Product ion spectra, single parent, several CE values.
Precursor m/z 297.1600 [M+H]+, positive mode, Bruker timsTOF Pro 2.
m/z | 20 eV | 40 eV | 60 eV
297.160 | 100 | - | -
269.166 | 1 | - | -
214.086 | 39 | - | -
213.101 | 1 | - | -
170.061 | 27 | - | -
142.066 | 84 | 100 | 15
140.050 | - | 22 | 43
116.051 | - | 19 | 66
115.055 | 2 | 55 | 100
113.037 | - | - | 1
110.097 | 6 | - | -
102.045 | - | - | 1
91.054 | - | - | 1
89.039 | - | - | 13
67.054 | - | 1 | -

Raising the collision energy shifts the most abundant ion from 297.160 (C18H21N2O2+) to 115.055 (C9H7+).
For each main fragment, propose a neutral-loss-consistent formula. 214.086 C13H12NO2+; 170.061 C11H8NO+; 142.066 C10H8N+; 140.050 C10H6N+; 116.051 C8H6N+; 115.055 C9H7+. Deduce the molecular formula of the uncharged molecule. C18H20N2O2. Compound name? 4-[1-(2-cyclopropylmorpholine-4-carbonyl)cyclopropyl]benzonitrile. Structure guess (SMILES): O=C(N1CCOC(C2CC2)C1)C1(c2ccc(C#N)cc2)CC1.
